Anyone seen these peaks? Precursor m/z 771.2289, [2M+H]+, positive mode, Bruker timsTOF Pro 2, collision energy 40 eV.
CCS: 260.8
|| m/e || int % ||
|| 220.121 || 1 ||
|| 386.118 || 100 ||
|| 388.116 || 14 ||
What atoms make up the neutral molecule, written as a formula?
C19H19N3O4S
